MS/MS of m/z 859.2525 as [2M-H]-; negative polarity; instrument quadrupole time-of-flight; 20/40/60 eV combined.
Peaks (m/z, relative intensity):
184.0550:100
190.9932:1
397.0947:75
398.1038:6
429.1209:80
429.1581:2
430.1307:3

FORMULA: C18H21F3N4O3S
PRECURSOR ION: C36H41F6N8O6S2-
SMILES: C1CC(c2nnc(NC(=O)NC(COC)c3cccc(C(F)(F)F)c3)s2)CCO1
